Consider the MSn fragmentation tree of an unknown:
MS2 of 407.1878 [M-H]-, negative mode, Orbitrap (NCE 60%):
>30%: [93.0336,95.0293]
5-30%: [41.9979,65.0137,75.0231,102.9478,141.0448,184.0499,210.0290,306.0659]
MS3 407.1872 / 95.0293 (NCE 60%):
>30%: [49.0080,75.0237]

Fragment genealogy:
C23H24FN4O2-, minus C17H20N4O2 gives C6H4F-
MolecularFormula:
C23H25FN4O2
Putative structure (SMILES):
CCCN(CCC)C(=O)c1cnn(-c2ccccc2)c1NC(=O)c1cccc(F)c1
Compound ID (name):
5-{[(3-fluorophenyl)carbonyl]amino}-1-phenyl-N,N-dipropyl-1H-pyrazole-4-carboxamide
